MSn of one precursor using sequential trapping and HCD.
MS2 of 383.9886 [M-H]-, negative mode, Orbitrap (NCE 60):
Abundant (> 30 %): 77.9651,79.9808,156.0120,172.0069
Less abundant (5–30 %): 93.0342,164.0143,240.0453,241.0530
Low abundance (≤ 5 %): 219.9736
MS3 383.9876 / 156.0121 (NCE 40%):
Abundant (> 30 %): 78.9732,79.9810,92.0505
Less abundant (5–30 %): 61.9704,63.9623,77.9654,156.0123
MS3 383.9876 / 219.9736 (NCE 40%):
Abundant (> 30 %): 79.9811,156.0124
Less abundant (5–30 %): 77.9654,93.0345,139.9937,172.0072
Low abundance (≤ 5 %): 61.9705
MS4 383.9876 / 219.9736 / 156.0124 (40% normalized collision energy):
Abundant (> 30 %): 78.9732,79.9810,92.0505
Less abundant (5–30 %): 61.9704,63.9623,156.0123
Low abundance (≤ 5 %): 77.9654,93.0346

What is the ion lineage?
C14H11ClN3O4S2-, minus C8H5ClN2O2S gives C6H6NO2S-
1. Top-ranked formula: C14H12ClN3O4S2
2. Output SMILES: NS(=O)(=O)c1ccc(S(=O)(=O)Nc2cccc3c(Cl)c[nH]c23)cc1
3. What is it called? Indisulam
